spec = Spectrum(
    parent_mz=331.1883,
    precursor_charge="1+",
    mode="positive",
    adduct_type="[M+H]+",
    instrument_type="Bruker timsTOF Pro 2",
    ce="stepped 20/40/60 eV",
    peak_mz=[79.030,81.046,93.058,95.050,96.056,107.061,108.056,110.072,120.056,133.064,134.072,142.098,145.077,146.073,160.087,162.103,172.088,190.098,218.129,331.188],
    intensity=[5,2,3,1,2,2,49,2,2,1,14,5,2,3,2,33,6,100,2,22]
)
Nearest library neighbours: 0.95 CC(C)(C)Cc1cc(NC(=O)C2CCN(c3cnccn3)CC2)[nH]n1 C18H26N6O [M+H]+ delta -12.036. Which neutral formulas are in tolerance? C13H23FN6O3 (-1.6 ppm), C16H22N6O2 (+1.8 ppm), C11H28FN4O4P (-6.7 ppm); 38 CHNOPSFCl formulas within 10 ppm. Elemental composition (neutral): C16H22N6O2. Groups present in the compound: amide; methoxy; piperidine; pyrazole. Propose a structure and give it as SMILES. COCCn1ccc(NC(=O)C2CCN(c3cnccn3)CC2)n1. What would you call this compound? N-[1-(2-methoxyethyl)-1H-pyrazol-3-yl]-1-(pyrazin-2-yl)piperidine-4-carboxamide.
